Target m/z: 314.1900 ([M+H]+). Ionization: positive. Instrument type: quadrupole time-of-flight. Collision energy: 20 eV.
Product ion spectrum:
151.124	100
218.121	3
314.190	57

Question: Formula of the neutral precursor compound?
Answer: C15H27N3O2S
Question: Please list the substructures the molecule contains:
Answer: sulfone; secondary amine; pyrazole
Question: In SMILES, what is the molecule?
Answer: Cc1cc(C)n(CC(C)CNC2CCCC2S(C)(=O)=O)n1
